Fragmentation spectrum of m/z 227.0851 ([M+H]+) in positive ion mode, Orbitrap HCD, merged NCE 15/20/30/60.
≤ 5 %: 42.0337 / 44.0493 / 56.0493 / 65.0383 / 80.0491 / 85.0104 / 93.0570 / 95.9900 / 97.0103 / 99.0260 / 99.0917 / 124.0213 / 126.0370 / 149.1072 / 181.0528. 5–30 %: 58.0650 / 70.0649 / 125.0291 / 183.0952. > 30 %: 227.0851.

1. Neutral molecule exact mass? 226.0776
2. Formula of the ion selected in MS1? C10H15N2O2S+
3. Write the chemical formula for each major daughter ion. 183.0952 C9H15N2S+; 125.0291 C6H7NS+; 99.0917 C5H11N2+; 80.0491 C5H6N+; 70.0649 C4H8N+; 58.0650 C3H8N+; 42.0337 C2H4N+
4. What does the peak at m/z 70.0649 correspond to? C4H8N+
5. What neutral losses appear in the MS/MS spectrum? CO2 (carbon dioxide) to 183.0952
6. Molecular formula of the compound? C10H14N2O2S
7. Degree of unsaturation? 5
8. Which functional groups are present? carboxylic acid, tertiary amine, aniline nitrogen, piperazine, thiophene
9. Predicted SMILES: N1(C)CCN(c2ccc(C(=O)O)s2)CC1
